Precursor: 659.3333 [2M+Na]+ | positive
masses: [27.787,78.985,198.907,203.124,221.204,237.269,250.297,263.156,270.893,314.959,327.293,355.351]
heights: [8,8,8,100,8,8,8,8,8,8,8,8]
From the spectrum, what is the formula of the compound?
C13H26N4O3S
What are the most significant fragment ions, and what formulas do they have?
78.985 CH3O2S+
Functional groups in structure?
sulfonamide; urea; piperazine
Write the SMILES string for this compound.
CNC(=O)N1CCN(S(=O)(=O)N(C)C2CCCCC2)CC1
Compound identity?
4-[cyclohexyl(methyl)sulfamoyl]-N-methylpiperazine-1-carboxamide
Instrument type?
Bruker timsTOF Pro 2
Collision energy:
40 eV
Collision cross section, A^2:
235.3
